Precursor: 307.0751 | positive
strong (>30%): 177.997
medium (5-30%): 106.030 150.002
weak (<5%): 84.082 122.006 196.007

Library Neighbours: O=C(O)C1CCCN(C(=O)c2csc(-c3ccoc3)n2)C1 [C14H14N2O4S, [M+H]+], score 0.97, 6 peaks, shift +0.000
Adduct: [M+H]+
Neutral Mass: 306.0674
Candidate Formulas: C14H14N2O4S (+1.3 ppm), C7H20ClN4O3PS (-1.3 ppm), C20H9F3 (+7.2 ppm), C10H16ClN4O3P (+9.7 ppm); 71 CHNOPSFCl formulas within 10 ppm
Formula: C14H14N2O4S
Fragments: 177.997 C8H4NO2S+, 150.002 C7H4NOS+
Smiles: CC1(C(=O)O)CCN(C(=O)c2csc(-c3ccoc3)n2)C1
Instrument: Bruker timsTOF Pro 2
Collision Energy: 40 eV
Ccs: 245.7
